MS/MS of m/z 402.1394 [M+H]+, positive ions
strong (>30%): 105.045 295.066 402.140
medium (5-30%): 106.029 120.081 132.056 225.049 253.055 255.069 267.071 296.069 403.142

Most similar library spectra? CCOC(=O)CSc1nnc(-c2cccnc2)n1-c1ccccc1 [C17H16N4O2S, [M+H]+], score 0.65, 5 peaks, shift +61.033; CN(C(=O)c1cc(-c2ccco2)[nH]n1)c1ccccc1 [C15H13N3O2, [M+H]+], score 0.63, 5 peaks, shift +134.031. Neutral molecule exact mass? 401.1310. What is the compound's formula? C22H19N5OS. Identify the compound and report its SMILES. c1cccc(-n2c(SCC(=O)N(C)c3ccccc3)nnc2-c2ccncc2)c1. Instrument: Bruker timsTOF Pro 2. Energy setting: 20/40/60 eV combined. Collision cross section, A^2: 205.3.
